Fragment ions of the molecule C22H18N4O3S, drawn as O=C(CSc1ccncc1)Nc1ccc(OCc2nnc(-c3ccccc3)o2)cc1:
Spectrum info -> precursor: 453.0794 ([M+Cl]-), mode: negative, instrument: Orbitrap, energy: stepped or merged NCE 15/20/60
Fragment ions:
TALL (over 30%):
134.0243 [C7H4NO2-] 258.0463 417.1026 [C22H17N4O3S-] 110.0065 [C5H4NS-]
MEDIUM (5 to 30%):
137.0061 [C7H5OS-] 453.0782
